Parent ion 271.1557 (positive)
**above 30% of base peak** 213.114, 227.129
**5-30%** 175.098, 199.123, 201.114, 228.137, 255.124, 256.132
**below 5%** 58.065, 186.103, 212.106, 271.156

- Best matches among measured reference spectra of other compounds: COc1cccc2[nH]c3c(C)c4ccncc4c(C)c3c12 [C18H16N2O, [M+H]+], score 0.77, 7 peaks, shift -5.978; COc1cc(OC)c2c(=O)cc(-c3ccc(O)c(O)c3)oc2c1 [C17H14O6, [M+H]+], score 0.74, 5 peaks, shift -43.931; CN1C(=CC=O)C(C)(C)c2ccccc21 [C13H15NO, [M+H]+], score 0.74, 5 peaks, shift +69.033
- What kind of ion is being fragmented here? [M+H-H2O]+
- Possible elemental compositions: C7H22ClFN8O (+0.3 ppm), C8H20N10S (-1.1 ppm), C15H20N4O2 (+1.3 ppm), C10H23F3N4S (-2.0 ppm), C10H21ClN8 (+4.2 ppm); 9 CHNOPSFCl formulas within 5 ppm
- Neutral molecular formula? C15H20N4O2
- List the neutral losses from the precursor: CH3 (a methyl radical) to 256.132
- Best-matching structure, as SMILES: CNCCN(C)C(=O)c1cn[nH]c1-c1ccc(OC)cc1
- Which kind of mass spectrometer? Orbitrap ID-X
- Energy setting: NCE 60
